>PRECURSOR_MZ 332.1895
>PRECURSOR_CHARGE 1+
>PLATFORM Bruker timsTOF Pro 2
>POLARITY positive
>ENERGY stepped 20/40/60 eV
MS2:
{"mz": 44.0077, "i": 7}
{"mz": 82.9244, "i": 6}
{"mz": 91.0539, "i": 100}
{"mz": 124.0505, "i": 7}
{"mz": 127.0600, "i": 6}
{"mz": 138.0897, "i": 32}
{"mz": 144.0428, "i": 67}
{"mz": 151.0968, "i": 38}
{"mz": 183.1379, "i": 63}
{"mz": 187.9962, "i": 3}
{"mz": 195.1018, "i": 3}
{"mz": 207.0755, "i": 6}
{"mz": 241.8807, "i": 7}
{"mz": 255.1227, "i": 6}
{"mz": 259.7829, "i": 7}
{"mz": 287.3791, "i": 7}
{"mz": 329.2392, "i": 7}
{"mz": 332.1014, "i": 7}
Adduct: [M+H]+
Formula: C16H29NO4S
Smiles: CC1CCCCC1OCCNC(=O)C1(S(C)(=O)=O)CCCC1
